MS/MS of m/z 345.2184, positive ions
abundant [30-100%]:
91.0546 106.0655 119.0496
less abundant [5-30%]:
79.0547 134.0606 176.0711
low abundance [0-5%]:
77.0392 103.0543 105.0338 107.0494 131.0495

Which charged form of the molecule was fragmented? [M+H]+
Neutral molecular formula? C20H28N2O3
Rings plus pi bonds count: 8
Substructure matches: amide; alcohol; benzene ring; piperidine
Structure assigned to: N-[(3-{9-hydroxy-3-azaspiro[5.5]undecane-3-carbonyl}phenyl)methyl]acetamide
What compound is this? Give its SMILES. CC(=O)NCc1cccc(C(=O)N2CCC3(CCC(O)CC3)CC2)c1
MS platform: Bruker timsTOF Pro 2
Energy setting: 60 eV
